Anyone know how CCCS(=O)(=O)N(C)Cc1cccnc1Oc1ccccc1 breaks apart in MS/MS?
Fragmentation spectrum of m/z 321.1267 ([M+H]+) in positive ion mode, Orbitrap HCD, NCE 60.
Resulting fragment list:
- [106.0648,13]
- [129.0696,92]
- [156.0806,76]
- [163.0387,14]
- [166.0651,16]
- [183.0679,22]
- [184.0757,100]
- [199.0867,46]
